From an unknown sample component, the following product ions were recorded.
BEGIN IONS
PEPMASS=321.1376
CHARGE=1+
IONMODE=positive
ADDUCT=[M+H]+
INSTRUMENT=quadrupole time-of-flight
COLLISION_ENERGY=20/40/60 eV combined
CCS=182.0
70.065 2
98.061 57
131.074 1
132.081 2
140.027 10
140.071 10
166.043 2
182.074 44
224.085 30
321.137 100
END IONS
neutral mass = 320.1292
precursor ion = C17H22ClN2O2+
fragments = 224.085 C12H15ClNO+, 182.074 C10H13ClN+, 140.071 C7H10NO2+, 140.027 C7H7ClN+, 98.061 C5H8NO+
formula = C17H21ClN2O2
groups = amide, lactam, benzene ring, aryl chloride
smiles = CC1(C)CN(C(=O)CC2CCCC(=O)N2)c2cccc(Cl)c21
